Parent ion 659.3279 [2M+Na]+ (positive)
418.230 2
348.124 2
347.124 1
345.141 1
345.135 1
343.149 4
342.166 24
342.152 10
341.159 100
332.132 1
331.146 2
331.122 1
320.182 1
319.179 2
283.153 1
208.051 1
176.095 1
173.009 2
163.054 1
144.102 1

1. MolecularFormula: C16H22N4O3
2. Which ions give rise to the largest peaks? 341.159 C16H22N4NaO3+
3. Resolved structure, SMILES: C1C(OC)CN(C(=O)c2cc(C)nc3c2cnn3C)C1COC
4. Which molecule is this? (2S,4R)-1-{1,6-dimethyl-1H-pyrazolo[3,4-b]pyridine-4-carbonyl}-4-methoxy-2-(methoxymethyl)pyrrolidine
5. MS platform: Bruker timsTOF Pro 2
6. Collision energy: 60 eV
7. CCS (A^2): 249.7
